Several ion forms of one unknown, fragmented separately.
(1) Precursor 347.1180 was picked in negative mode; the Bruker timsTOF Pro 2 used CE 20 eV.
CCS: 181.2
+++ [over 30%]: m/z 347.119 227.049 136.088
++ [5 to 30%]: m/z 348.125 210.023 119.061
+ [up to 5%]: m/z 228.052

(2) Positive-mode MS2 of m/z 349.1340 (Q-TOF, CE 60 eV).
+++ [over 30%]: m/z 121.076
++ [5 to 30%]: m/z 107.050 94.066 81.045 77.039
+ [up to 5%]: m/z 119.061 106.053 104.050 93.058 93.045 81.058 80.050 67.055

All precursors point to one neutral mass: 348.1253 from 347.1180 as [M-H]-, 348.1267 from 349.1340 as [M+H]+.
Suggest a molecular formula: C16H20N4O3S. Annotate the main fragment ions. from the [M-H]- precursor, 227.049 C9H11N2O3S-, 210.023 C9H8NO3S-, 136.088 C7H10N3-, 119.061 C7H7N2-. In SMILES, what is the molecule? CS(=O)(=O)c1ccc(CNC(=O)NC2CCCc3cn[nH]c32)cc1.
